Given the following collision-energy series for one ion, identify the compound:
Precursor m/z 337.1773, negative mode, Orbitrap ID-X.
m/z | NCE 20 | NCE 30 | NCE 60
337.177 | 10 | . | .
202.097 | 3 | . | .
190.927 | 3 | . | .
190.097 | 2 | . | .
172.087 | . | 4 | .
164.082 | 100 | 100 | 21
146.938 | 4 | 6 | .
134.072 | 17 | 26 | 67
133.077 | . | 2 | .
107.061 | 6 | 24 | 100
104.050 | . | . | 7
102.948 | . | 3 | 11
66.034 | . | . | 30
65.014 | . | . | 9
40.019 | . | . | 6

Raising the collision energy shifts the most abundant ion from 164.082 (C8H10N3O-) to 107.061 (C6H7N2-).
Q: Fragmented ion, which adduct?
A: [M-H]-
Q: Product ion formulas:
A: 164.082 C8H10N3O-; 134.072 C7H8N3-; 107.061 C6H7N2-; 66.034 C4H4N-
Q: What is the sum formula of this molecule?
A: C18H22N6O
Q: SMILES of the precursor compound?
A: CN(C(=O)c1cc(C2CC2)[nH]n1)C1CN(c2cc3c(nn2)CCC3)C1
Q: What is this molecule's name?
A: N-(1-{5H,6H,7H-cyclopenta[c]pyridazin-3-yl}azetidin-3-yl)-3-cyclopropyl-N-methyl-1H-pyrazole-5-carboxamide
